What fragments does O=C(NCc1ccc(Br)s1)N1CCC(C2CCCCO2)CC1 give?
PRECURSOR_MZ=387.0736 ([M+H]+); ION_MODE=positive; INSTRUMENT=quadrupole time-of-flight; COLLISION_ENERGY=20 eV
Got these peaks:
+++ [above 30% of base peak] | 196.1339,174.9215
++ [5-30%] | 387.0736,211.1443,170.1550,152.1435
+ [below 5%] | 225.1608
